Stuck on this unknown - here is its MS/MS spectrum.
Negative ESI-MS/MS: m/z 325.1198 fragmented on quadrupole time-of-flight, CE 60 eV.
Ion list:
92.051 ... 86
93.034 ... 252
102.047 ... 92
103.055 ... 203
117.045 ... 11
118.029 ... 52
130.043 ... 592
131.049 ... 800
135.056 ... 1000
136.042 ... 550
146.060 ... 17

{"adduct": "[M-H]-", "neutral_mass": "326.1267", "precursor_ion": "C18H17N2O4-", "formula": "C18H18N2O4", "rdbe": "11", "groups": "amide, phenol, benzene ring", "smiles": "NC(=O)c1cccc(OCC(=O)NC2CCc3c(O)cccc32)c1", "name": "3-{[(4-hydroxy-2,3-dihydro-1H-inden-1-yl)carbamoyl]methoxy}benzamide"}
